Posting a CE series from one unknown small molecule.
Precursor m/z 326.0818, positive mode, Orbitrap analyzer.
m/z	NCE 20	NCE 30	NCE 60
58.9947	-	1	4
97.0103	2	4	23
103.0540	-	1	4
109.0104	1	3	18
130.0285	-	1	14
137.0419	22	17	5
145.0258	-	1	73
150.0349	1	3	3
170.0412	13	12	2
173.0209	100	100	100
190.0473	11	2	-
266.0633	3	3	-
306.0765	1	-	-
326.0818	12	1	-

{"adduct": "[M+H]+", "fragments": "190.0473 C8H7F3NO+, 173.0209 C8H4F3O+, 170.0412 C8H6F2NO+, 145.0258 C7H4F3+, 137.0419 C8H9S+, 130.0285 C8H4NO+, 109.0104 C6H5S+, 97.0103 C5H5S+", "formula": "C16H14F3NOS", "smiles": "O=C(NCC1(c2cccs2)CC1)c1ccccc1C(F)(F)F"}
